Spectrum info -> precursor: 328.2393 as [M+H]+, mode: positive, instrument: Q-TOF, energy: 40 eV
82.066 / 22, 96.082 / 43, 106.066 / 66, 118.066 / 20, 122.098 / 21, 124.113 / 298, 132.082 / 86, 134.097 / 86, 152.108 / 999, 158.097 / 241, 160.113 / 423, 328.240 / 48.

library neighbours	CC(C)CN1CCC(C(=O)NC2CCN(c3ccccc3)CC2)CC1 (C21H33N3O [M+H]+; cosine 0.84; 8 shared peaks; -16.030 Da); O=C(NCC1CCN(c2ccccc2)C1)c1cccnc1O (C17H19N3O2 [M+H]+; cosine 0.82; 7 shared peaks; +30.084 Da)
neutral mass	327.2311
formula	C20H29N3O
groups	amide, tertiary amine, aniline nitrogen, benzene ring, piperidine
smiles	O=C(NC1CCN(c2ccccc2)CC1)C1CCN(C2CC2)CC1
name	1-cyclopropyl-N-(1-phenylpiperidin-4-yl)piperidine-4-carboxamide
